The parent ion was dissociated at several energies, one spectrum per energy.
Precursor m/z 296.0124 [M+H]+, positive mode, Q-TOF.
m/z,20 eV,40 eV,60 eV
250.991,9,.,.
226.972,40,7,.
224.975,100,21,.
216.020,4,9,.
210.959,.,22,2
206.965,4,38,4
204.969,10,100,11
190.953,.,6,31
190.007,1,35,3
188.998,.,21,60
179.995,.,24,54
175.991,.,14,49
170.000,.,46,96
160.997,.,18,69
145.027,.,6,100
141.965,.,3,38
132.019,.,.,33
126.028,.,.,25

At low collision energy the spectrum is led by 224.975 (C8H5ClF3S+); at high energy, 145.027 (C7H4F3+) takes over.
FRAGMENTS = 224.975 C8H5ClF3S+; 210.959 C7H3ClF3S+; 204.969 C8H4ClF2S+; 190.953 C7H2ClF2S+; 188.998 C8H4F3S+; 179.995 C7H4ClF3+; 145.027 C7H4F3+; 126.028 C7H4F2+
FORMULA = C11H9ClF3NOS
SMILES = N#CCCCS(=O)c1ccc(Cl)c(C(F)(F)F)c1
